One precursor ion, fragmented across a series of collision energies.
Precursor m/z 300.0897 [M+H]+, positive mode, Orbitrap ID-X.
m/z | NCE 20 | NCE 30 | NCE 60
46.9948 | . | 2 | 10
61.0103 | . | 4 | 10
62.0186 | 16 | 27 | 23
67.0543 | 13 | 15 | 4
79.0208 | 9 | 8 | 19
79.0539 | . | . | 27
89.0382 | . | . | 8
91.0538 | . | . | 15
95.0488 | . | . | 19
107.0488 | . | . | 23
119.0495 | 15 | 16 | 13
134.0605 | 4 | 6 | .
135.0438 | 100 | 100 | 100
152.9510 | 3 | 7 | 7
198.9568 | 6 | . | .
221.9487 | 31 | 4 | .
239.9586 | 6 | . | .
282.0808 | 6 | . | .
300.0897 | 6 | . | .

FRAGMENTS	135.0438 C8H7O2+, 119.0495 C8H7O+, 107.0488 C7H7O+, 95.0488 C6H7O+, 91.0538 C7H7+, 79.0539 C6H7+, 79.0208 C2H7OS+, 67.0543 C5H7+
FORMULA	C13H17NO5S
SMILES	O=C(O)c1cccc(CNS(=O)(=O)CC2CCCO2)c1
